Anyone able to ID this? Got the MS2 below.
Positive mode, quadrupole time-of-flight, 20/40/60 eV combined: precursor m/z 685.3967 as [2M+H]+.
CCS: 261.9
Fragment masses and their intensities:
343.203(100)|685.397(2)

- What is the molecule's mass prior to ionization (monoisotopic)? 342.1943
- MolecularFormula: C20H26N2O3
- Structure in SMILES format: CCC(=O)Nc1ccc(O)c(C(=O)N2CC3CC4CC(C3)CC2C4)c1
- Name: N-(3-{4-azatricyclo[4.3.1.1,3,8]undecane-4-carbonyl}-4-hydroxyphenyl)propanamide
